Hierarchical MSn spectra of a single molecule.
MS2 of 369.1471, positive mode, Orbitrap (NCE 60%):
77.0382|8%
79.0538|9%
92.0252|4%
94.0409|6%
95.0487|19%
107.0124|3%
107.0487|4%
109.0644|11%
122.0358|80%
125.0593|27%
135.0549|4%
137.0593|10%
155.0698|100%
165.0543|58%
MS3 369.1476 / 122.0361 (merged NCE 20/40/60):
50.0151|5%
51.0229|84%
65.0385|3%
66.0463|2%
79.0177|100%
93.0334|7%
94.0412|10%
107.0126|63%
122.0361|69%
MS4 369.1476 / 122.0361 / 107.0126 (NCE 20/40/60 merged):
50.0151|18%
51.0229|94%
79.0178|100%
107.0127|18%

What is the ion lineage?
C17H25N2O5S+, minus C10H19N2O3S gives C7H6O2+, minus CH3 gives C6H3O2+
{"adduct": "[M+H]+", "formula": "C17H24N2O5S", "smiles": "COc1cc(OC)cc(C(=O)N2CCN(C3CCS(=O)(=O)C3)CC2)c1"}
